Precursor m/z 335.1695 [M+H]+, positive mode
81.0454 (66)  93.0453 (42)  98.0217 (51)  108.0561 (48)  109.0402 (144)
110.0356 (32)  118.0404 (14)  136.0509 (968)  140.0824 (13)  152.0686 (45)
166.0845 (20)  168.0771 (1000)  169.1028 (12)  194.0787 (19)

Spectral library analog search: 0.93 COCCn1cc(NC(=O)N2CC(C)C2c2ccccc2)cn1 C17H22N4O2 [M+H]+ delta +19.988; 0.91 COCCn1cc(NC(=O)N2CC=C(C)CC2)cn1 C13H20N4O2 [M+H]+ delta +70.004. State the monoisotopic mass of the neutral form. 334.1617. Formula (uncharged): C14H21F3N4O2. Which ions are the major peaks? 168.0771 C7H10N3O2+; 152.0686 C6H9F3N+; 136.0509 C6H6N3O+; 109.0402 C5H5N2O+; 108.0561 C5H6N3+; 98.0217 C2H3F3N+; 93.0453 C5H5N2+. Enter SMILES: COCCn1cc(NC(=O)N2CCC(C)CC2C(F)(F)F)cn1. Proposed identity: rac-(2R,4S)-N-[1-(2-methoxyethyl)-1H-pyrazol-4-yl]-4-methyl-2-(trifluoromethyl)piperidine-1-carboxamide. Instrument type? Bruker timsTOF Pro 2. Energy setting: 40 eV. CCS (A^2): 179.7.
